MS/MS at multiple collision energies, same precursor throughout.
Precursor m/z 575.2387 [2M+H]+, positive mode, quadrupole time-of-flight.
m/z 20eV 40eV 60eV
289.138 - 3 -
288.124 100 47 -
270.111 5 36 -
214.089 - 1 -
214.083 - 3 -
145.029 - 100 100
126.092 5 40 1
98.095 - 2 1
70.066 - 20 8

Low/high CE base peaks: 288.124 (C16H18NO4+) / 145.029 (C9H5O2+).
{"formula": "C16H17NO4", "smiles": "CC(CN(C(=O)c1coc2ccccc12)C1CC1)C(=O)O"}
